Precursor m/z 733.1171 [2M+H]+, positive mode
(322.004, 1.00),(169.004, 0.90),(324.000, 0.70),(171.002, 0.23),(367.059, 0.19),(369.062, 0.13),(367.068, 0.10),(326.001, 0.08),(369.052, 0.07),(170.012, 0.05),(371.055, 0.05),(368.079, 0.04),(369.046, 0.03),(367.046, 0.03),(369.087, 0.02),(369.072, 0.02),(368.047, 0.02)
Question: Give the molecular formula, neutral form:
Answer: C17H16Cl2N2O3
Question: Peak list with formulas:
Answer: 322.004 C15H10Cl2NO3+
Question: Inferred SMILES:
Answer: COc1ccc(Cl)cc1C(=O)Nc1ccc(Cl)c(C(=O)N(C)C)c1
Question: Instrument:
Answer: Bruker timsTOF Pro 2
Question: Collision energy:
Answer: 60 eV
Question: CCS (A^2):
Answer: 252.3
